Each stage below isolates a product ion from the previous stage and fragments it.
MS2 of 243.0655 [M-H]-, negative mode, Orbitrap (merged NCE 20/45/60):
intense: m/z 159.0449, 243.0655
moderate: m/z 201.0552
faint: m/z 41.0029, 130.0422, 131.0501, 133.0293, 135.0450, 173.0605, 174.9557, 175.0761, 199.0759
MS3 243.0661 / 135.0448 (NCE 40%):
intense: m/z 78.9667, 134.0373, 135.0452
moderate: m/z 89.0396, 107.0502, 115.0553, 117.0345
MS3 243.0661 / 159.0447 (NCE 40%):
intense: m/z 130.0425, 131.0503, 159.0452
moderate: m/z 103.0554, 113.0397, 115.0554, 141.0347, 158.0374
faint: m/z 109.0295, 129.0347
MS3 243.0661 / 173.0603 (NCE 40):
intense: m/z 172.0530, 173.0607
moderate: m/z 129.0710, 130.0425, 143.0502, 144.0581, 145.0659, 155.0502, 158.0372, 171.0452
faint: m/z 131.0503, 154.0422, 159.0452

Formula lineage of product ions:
C14H11O4-, minus C6H4O2 gives C8H7O2-
Formula: C14H12O4
Np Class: Shikimates and Phenylpropanoids; Stilbenoids
Name: piceatannol
Smiles: Oc1cc(O)cc(C=Cc2ccc(O)c(O)c2)c1
